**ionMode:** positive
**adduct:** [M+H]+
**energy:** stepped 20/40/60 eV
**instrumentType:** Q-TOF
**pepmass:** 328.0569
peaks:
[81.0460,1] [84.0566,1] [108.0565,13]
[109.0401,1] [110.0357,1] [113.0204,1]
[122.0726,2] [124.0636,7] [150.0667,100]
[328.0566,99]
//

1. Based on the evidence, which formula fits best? C13H11F2N3O3S
2. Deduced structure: Cc1cc(=O)n2c(n1)N(S(=O)(=O)c1cc(F)cc(F)c1)CC2
3. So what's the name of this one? 1-(3,5-difluorobenzenesulfonyl)-7-methyl-1H,2H,3H,5H-imidazo[1,2-a]pyrimidin-5-one
